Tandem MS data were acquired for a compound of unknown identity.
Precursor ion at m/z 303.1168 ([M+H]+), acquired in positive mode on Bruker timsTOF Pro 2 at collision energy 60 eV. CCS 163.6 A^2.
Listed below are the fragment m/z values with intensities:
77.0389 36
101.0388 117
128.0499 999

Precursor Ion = C16H19N2O2S+
Formula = C16H18N2O2S
Smiles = CC1CN(C(=O)c2nccc3ccccc23)CC(C)S1=O
Name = 4-(isoquinoline-1-carbonyl)-2,6-dimethyl-1lambda4-thiomorpholin-1-one
